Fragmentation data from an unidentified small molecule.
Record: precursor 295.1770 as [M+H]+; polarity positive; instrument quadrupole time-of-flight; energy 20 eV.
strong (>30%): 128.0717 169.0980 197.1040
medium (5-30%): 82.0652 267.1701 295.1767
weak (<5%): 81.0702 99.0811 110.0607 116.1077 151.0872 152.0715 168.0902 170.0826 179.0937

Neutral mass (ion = [M+H]+): 295.1770 - 1.0073 = 294.1697 Da.
13 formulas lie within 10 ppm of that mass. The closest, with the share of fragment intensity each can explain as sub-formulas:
C14H22N4O3 +1.8 ppm, 100%
C11H23FN4O4 -2.1 ppm, 65%
C12H27N2O4P -3.8 ppm, 84%
Assigned: C14H22N4O3; ppm error +1.8; rings + double bonds 6.
With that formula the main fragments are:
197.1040 C8H13N4O2+, loss of C6H10O
128.0717 C6H10NO2+, loss of C8H13N3O
110.0607 C6H8NO+, loss of C8H15N3O2
82.0652 C5H8N+, loss of C9H15N3O3
81.0702 C6H9+, loss of C8H14N4O3
Annotation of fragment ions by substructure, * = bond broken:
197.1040 *NC1CC(C(=O)O)CC1n1ccnn1
128.0717 *NC1CC(C(=O)O)CC1*
Identified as C(CC(=O)NC1CC(C(=O)O)CC1n1ccnn1)C(C)C (molecular formula C14H22N4O3).
